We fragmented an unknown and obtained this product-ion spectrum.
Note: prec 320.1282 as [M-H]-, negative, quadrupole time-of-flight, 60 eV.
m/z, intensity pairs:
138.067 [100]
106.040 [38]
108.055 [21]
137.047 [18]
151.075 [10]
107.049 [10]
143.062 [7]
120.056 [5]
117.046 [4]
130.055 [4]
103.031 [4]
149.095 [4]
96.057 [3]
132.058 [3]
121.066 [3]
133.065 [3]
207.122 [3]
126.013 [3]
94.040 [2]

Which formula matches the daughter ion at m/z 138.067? C6H8N3O-
What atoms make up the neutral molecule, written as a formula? C15H20ClN5O
Substructure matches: methoxy; tertiary amine; pyridine; piperidine; aryl chloride
Tentative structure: COCc1n[nH]c(C2CCCCN2Cc2ccncc2Cl)n1
Assigned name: 3-chloro-4-({2-[3-(methoxymethyl)-1H-1,2,4-triazol-5-yl]piperidin-1-yl}methyl)pyridine
